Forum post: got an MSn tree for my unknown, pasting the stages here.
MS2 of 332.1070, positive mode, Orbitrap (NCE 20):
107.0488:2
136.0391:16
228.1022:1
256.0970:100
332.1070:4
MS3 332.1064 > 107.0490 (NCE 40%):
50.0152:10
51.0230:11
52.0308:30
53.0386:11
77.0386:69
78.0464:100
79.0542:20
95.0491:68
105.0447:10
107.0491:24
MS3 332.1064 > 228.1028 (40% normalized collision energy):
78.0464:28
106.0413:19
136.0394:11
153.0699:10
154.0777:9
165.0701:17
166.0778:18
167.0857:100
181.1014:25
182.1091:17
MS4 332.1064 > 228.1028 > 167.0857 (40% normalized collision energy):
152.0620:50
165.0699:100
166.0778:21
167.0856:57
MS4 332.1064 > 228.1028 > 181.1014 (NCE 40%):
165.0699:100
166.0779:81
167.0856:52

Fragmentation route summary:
C16H18N3O3S+ -(C9H11N3O2S)-> C7H7O+
C16H18N3O3S+ -(C2H4N2OS)-> C14H14NO2+ -(CH3NO2)-> C13H11+
C16H18N3O3S+ -(C2H4N2OS)-> C14H14NO2+ -(HNO2)-> C14H13+
ADDUCT	[M+H]+
FORMULA	C16H17N3O3S
CLASS	Nitrobenzenes
NAME	2-[4-[(4-nitrophenyl)methoxy]phenyl]ethyl carbamimidothioate
SMILES	N=C(N)SCCc1ccc(OCc2ccc([N+](=O)[O-])cc2)cc1
